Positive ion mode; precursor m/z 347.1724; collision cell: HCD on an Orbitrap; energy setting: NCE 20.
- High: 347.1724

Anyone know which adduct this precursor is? [M+H]+. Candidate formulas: C18H18N8 (-0.9 ppm), C13H29F2N2O2PS (-1.2 ppm), C15H27N2O5P (-1.8 ppm), C16H27ClN2O4 (-2.3 ppm), C14H26ClF3N2O2 (+4.7 ppm); 26 CHNOPSFCl formulas within 5 ppm. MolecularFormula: C18H18N8. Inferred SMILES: C1CN(c2ccc(-n3ccc(C)n3)nn2)CCN1c1cccnc1C#N.
